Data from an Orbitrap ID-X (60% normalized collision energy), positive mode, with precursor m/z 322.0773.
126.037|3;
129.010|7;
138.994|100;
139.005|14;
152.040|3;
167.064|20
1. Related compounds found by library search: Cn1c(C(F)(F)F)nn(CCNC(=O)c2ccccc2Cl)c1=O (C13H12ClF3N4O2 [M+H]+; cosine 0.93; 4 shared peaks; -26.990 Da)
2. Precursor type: [M+H]+
3. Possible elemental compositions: C21H8FN3 (-0.6 ppm), C15H16ClN3OS (-0.7 ppm), C9H15ClF3N3O4 (-0.9 ppm), C10H13F2N5O3S (-2.2 ppm), C17H17Cl2NO (+4.1 ppm); 34 CHNOPSFCl formulas within 5 ppm
4. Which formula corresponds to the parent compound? C15H16ClN3OS
5. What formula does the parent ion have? C15H17ClN3OS+
6. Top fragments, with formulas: 167.064 C8H11N2S+, 138.994 C7H4ClO+, 126.037 C6H8NS+
7. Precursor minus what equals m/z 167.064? C7H6ClNO
8. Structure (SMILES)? Cc1nnc(C2CCCN(C(=O)c3ccc(Cl)cc3)C2)s1
